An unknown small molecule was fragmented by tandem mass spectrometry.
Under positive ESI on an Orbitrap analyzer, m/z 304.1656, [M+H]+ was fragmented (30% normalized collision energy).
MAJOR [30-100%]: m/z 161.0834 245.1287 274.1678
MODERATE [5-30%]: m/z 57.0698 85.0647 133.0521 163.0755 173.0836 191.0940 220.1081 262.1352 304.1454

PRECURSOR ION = C16H22N3O3+
FRAGMENTS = 220.1081 C11H14N3O2+; 85.0647 C5H9O+; 57.0698 C4H9+
DIAGNOSTIC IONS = 57.0698 = butyl cation
FORMULA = C16H21N3O3
RDBE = 8
GROUPS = amide; benzene ring
SMILES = CCCCC(=O)Nc1nonc1-c1ccc(OCC)c(C)c1
